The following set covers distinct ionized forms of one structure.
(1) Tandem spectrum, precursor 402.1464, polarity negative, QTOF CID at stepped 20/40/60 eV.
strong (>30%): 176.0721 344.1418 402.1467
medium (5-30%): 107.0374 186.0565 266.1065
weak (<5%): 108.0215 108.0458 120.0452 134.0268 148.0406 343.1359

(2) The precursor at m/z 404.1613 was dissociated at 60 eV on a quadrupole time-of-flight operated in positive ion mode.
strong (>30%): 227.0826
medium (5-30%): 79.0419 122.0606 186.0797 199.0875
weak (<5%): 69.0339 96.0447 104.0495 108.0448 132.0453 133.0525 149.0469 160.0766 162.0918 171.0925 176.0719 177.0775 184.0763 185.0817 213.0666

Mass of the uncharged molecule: 403.1537 from 402.1464 as [M-H]-; 403.1540 from 404.1613 as [M+H]+.
{"formula": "C23H21N3O4", "fragments": "from the [M-H]- precursor, 344.1418 C21H18N3O2-, 266.1065 C16H14N2O2-, 186.0565 C11H8NO2-, 176.0721 C10H10NO2-, 107.0374 C6H5NO-", "smiles": "O=C(COc1ccc(N2CCCC2=O)cc1)Nc1ccc(Oc2ccncc2)cc1"}
